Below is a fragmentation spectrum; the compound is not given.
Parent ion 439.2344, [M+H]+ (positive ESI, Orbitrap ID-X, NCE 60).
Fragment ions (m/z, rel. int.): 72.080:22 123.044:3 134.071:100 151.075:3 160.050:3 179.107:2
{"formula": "C24H30N4O4", "name": "N-(1H-1,3-BENZODIAZOL-2-YL)-2-[2-(3,4-DIETHOXYPHENYL)ACETAMIDO]PENTANAMIDE", "smiles": "N(C(=O)C(CCC)NC(=O)Cc1ccc(OCC)c(OCC)c1)c1nc2ccccc2[nH]1"}
